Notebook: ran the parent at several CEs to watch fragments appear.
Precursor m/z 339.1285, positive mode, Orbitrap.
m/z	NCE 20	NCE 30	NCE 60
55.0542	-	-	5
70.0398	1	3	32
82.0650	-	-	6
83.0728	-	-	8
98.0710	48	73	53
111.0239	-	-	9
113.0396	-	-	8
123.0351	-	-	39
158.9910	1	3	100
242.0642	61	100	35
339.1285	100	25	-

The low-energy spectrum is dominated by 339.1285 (C15H20FN4O2S+), the high-energy spectrum by 158.9910 (C6H4FO2S+).
- Ion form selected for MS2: [M+H]+
- Which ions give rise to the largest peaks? 242.0642 C11H13FNO2S+, 158.9910 C6H4FO2S+, 98.0710 C4H8N3+, 70.0398 C2H4N3+
- So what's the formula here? C15H19FN4O2S
- Elucidated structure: CCn1cnnc1C1CCCCN1S(=O)(=O)c1ccccc1F
- Identity: 2-(4-ETHYL-4H-1,2,4-TRIAZOL-3-YL)-1-(2-FLUOROBENZENESULFONYL)PIPERIDINE
